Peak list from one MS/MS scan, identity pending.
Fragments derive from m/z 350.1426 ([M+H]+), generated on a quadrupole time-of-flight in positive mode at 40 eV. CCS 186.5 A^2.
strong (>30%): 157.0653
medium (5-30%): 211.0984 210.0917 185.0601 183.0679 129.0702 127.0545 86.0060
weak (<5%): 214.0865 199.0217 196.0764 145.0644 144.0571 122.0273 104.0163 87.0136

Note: [M+H]+ assumed; M = 350.1426 - 1.0073 = 349.1353 Da.
Accurate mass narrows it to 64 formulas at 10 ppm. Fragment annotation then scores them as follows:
C17H21FN3O2P -0.6 ppm, 93%
C16H17F2N5O2 +0.8 ppm, 93%
C18H21ClFN3O -1.1 ppm, 93%
C18H23NO4S +1.6 ppm, 100%
Assigned: C18H23NO4S; ppm error +1.6; rings + double bonds 8.
Formulas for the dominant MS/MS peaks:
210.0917 C14H12NO+, loss of C4H12O3S
185.0601 C12H9O2+, loss of C6H15NO2S
157.0653 C11H9O+, loss of C7H15NO3S
129.0702 C10H9+, loss of C8H15NO4S
127.0545 C10H7+, loss of C8H17NO4S
Spectrum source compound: c1c(OCC(=O)NCCS(=O)(=O)C(C)(C)C)ccc2ccccc12, C18H23NO4S.
